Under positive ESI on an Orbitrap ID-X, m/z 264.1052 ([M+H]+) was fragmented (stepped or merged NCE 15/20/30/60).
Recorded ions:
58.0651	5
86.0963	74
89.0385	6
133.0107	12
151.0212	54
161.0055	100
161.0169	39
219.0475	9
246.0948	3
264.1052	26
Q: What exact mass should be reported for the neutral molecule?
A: 263.0980
Q: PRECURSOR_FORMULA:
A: C14H18NO2S+
Q: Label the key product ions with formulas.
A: 219.0475 C12H11O2S+, 161.0055 C9H5OS+, 133.0107 C8H5S+, 86.0963 C5H12N+, 58.0651 C3H8N+
Q: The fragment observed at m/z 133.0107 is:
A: C8H5S+
Q: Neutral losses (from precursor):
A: C2H7N (dimethylamine or ethylamine) to 219.0475
Q: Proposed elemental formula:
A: C14H17NO2S
Q: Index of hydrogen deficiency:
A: 7
Q: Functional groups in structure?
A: amide, alcohol, benzene ring, thiophene
Q: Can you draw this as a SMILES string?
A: CCN(CC(C)O)C(=O)c1ccc2sccc2c1
